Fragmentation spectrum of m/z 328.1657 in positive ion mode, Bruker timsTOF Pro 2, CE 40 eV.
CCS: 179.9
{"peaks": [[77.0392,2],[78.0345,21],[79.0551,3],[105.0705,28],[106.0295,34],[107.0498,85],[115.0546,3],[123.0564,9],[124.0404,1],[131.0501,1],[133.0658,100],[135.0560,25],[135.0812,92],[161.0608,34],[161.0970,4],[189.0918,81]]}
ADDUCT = [M+H]+
NEUTRAL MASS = 327.1583
FORMULA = C18H21N3O3
DIAGNOSTIC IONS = 107.0498 = hydroxybenzyl
SMILES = CCOc1ccc(CC(CNC(=O)c2ccccn2)C(N)=O)cc1
NAME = 2-[(4-ethoxyphenyl)methyl]-3-[(pyridin-2-yl)formamido]propanamide
